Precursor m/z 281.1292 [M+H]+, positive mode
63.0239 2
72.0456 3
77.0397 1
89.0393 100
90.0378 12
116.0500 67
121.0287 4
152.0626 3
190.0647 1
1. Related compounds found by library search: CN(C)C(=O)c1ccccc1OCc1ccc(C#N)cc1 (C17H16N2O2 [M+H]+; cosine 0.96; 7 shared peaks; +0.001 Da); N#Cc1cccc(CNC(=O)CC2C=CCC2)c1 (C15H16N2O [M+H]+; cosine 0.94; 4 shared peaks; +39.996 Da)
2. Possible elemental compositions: C12H19F3N2S (-0.6 ppm), C17H16N2O2 (+2.7 ppm), C14H20ClF3 (+4.9 ppm); 23 CHNOPSFCl formulas within 10 ppm
3. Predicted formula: C17H16N2O2
4. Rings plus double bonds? 11
5. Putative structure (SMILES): c1ccc(C(=O)N(C)C)c(OCc2cccc(C#N)c2)c1
6. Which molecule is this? 2-[(3-cyanophenyl)methoxy]-N,N-dimethylbenzamide
7. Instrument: Bruker timsTOF Pro 2
8. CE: 60 eV
